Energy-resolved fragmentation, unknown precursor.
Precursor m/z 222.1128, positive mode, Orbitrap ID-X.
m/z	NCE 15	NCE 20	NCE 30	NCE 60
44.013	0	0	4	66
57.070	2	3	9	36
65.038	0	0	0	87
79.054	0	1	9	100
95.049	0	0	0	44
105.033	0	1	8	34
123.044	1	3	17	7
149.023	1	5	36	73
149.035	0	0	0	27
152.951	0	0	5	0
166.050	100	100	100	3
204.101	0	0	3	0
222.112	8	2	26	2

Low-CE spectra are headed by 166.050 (C8H8NO3+); high-CE spectra are headed by 79.054 (C6H7+).
Precursor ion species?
[M+H]+
Molecular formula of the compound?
C12H15NO3
Proposed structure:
CC(C)(C)NC(=O)c1ccc(C(=O)O)cc1
